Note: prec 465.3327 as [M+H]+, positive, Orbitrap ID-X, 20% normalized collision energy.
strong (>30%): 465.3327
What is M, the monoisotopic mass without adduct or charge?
464.3264
Candidate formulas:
C19H44N8O3S (-0.6 ppm), C23H45FN2O6 (-1.6 ppm), C27H40N6O (-2.0 ppm), C29H49ClS (+2.3 ppm), C20H45N6O4P (+3.1 ppm); 25 CHNOPSFCl formulas within 5 ppm
Which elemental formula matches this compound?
C27H40N6O
